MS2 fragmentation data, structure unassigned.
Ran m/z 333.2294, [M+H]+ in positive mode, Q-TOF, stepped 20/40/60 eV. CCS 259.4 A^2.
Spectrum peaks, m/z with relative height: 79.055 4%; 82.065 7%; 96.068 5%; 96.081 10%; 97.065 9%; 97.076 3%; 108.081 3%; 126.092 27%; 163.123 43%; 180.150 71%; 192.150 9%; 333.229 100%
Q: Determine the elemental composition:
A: C18H28N4O2
Q: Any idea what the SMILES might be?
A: Cn1ccnc1CC1CCN(C(=O)C23CCOCC2CNC3)CC1
